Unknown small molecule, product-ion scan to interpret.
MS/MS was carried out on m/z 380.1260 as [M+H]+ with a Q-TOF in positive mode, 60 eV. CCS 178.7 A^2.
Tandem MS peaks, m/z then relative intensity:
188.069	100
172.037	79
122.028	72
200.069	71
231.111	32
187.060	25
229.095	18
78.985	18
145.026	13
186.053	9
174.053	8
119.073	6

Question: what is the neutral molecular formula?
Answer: C15H20F3N3O3S
Question: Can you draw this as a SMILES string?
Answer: CN(CC(=O)N1CCN(c2cccc(C(F)(F)F)c2)CC1)S(C)(=O)=O
